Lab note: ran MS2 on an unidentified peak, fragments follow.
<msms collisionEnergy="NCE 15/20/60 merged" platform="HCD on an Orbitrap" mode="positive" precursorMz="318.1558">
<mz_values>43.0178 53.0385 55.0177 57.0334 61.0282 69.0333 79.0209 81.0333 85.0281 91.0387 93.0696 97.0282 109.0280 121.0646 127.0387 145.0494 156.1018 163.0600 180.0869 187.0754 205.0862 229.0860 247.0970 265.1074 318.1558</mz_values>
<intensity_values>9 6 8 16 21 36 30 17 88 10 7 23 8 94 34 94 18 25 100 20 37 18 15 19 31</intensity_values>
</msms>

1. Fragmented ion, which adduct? [M+NH4]+
2. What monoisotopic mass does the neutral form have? 300.1209
3. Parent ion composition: C14H24NO7+
4. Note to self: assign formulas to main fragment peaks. 145.0494 C6H9O4+; 121.0646 C8H9O+; 85.0281 C4H5O2+
5. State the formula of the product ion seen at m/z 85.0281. C4H5O2+
6. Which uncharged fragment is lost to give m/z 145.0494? C8H15NO3
7. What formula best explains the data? C14H20O7
8. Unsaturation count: 5
9. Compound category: Carbohydrates and carbohydrate conjugates
10. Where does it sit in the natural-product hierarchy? Shikimates and Phenylpropanoids / Phenylethanoids (C6-C2) / Phenylethanoids
11. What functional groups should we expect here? alcohol; glycoside; benzene ring
12. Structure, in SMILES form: OCCc1ccc(OC2OC(CO)C(O)C(O)C2O)cc1
13. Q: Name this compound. Icariside D2
14. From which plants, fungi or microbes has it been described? Rhodiola crenulata
